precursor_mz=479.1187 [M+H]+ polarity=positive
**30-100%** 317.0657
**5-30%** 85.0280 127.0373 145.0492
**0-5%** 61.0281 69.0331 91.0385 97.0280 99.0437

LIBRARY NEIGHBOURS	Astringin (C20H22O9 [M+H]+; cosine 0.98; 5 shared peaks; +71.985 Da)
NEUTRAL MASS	478.1111
FORMULA	C22H22O12
FRAGMENTS	317.0657 C16H13O7+; 145.0492 C6H9O4+; 97.0280 C5H5O2+; 85.0280 C4H5O2+
NAME	isorhamnetin-3-O-glucoside
SMILES	COc1cc(-c2oc3cc(O)cc(O)c3c(=O)c2OC2OC(CO)C(O)C(O)C2O)ccc1O
REPORTED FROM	Ginkgo biloba, Brassica rapa and others
INSTRUMENT	Orbitrap ID-X
COLLISION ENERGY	20% (normalized)
